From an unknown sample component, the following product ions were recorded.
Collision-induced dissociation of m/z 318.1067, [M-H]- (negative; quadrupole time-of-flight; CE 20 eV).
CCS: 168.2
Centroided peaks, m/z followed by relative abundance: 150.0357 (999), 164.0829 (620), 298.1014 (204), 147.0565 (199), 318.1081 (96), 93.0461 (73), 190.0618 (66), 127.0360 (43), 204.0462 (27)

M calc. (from [M-H]-): 318.1067 + 1.0073 = 319.1140 Da
formula_candidates=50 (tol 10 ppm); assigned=C16H15F2N3O2; error=+2.3 ppm; rdbe=10
Product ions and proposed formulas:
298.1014 C16H13FN3O2-, loss of hydrogen fluoride (FH)
190.0618 C9H8N3O2-, loss of C7H6F2
164.0829 C8H10N3O-, loss of C8H4F2O
150.0357 C8H5FNO-, loss of C8H9FN2O
147.0565 C8H7N2O-, loss of C8H7F2NO
127.0360 C7H5F2-, loss of C9H9N3O2
93.0461 C5H5N2-, loss of C11H9F2NO2
Explained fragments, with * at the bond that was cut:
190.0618 *C(=O)NCCC(=O)Nc1ccncc1
164.0829 *NCCC(=O)Nc1ccncc1
147.0565 *CCC(=O)Nc1ccncc1
127.0360 *Cc1c(F)cccc1F
This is 3-[2-(2,6-difluorophenyl)acetamido]-N-(pyridin-4-yl)propanamide (C16H15F2N3O2): O=C(Cc1c(F)cccc1F)NCCC(=O)Nc1ccncc1
